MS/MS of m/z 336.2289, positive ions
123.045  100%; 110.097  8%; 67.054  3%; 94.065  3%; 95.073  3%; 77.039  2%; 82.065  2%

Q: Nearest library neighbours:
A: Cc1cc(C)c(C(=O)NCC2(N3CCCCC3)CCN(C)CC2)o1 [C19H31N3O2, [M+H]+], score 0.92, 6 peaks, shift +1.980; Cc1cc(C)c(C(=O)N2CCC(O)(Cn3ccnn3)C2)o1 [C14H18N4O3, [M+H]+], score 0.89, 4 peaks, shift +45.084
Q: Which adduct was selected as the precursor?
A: [M+H]+
Q: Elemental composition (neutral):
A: C18H29N3O3
Q: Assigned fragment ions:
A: 123.045 C7H7O2+; 110.097 C7H12N+; 67.054 C5H7+
Q: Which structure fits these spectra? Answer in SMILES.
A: Cc1cc(C)c(C(=O)NCC2(N3CCOCC3)CCN(C)CC2)o1
Q: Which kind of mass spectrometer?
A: Bruker timsTOF Pro 2
Q: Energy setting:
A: 60 eV
Q: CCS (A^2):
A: 181.1
